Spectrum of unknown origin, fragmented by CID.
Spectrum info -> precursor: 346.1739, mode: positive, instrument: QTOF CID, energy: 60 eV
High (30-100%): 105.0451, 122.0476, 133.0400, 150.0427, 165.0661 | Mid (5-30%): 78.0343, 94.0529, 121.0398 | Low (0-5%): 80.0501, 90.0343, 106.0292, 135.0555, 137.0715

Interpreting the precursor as [M+H]+ gives M = 346.1739 - 1.0073, i.e. 345.1666 Da.
Accurate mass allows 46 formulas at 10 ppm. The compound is C16H22F3N3O2 (+0.6 ppm, 6 rings plus double bonds).
Candidate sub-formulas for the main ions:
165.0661 C8H9N2O2+, loss of C8H14F3N
150.0427 C7H6N2O2+, loss of C9H17F3N
133.0400 C7H5N2O+, loss of C9H18F3NO
122.0476 C6H6N2O+, loss of C10H17F3NO
121.0398 C6H5N2O+, loss of C10H18F3NO
105.0451 C6H5N2+, loss of C10H18F3NO2
94.0529 C5H6N2+, loss of C11H17F3NO2
90.0343 C6H4N+, loss of C10H19F3N2O2
78.0343 C5H4N+, loss of C11H19F3N2O2
Annotated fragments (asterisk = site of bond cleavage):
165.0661 *C(=O)Nc1ccc(OC)nc1C
133.0400 *C(=O)Nc1ccc(*)nc1C
105.0451 *Nc1ccc(*)nc1C
90.0343 *c1ccc(*)c(C)n1
The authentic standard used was N-(6-methoxy-2-methylpyridin-3-yl)-3,3-dimethyl-4-(trifluoromethyl)piperidine-1-carboxamide, C16H22F3N3O2, SMILES Cc1nc(OC)ccc1NC(=O)N1CCC(C(F)(F)F)C(C)(C)C1.
The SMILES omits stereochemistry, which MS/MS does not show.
